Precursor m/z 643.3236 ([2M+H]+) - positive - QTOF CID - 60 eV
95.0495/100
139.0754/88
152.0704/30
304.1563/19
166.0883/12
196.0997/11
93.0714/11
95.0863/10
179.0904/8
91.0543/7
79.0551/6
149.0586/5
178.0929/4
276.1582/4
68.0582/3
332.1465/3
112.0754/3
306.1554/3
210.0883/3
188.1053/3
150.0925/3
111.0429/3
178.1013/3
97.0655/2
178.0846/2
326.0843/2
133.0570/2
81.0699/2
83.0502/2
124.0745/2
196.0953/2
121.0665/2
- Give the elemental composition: C17H23NO5
- Major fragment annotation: 304.1563 C17H22NO4+; 166.0883 C9H12NO2+; 152.0704 C8H10NO2+; 139.0754 C8H11O2+; 95.0863 C7H11+; 95.0495 C6H7O+; 93.0714 C7H9+; 91.0543 C7H7+
- Contained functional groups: carboxylic acid, amide, benzene ring
- Deduced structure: Cc1ccccc1OCC(=O)NCC(C(=O)O)C1CCOCC1
- Title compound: 3-[2-(2-methylphenoxy)acetamido]-2-(oxan-4-yl)propanoic acid
